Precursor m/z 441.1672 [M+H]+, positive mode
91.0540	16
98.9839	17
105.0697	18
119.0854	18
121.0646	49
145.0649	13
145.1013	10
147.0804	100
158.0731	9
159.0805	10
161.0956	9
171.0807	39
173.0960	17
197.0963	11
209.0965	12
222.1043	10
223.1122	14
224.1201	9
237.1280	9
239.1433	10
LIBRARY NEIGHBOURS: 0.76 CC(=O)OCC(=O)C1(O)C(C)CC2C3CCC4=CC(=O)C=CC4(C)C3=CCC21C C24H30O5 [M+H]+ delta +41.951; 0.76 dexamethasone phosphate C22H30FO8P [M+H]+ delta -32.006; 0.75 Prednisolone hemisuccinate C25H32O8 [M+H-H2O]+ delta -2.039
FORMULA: C21H29O8P
PRECURSOR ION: C21H30O8P+
FRAGMENTS: 171.0807 C12H11O+; 147.0804 C10H11O+; 121.0646 C8H9O+
CLASS: Pregnane steroids
GROUPS: ketone; alcohol; phosphate; steroid-type tetracycle
SMILES: CC12C=CC(=O)C=C1CCC1C2C(O)CC2(C)C1CCC2(O)C(=O)COP(=O)(O)O
NAME: Prednisolone phosphate
INSTRUMENT: Orbitrap ID-X
COLLISION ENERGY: 60% (normalized)
